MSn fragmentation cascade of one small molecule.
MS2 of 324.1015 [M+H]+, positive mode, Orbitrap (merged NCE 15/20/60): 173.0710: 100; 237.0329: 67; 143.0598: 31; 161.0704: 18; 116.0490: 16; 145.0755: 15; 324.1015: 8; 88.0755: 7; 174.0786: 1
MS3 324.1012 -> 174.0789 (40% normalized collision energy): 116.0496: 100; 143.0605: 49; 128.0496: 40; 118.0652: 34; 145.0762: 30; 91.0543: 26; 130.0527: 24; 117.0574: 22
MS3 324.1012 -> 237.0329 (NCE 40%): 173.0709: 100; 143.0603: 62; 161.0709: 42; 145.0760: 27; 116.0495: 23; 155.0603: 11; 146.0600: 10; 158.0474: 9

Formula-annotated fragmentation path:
C14H18N3O4S+ -(C4H8NO3S)-> C10H10N2O+
C14H18N3O4S+ -(C4H9NO)-> C10H9N2O3S+
{"formula": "C14H17N3O4S", "smiles": "COc1ccc2cccc(NS(=O)(=O)N3CCOCC3)c2n1"}
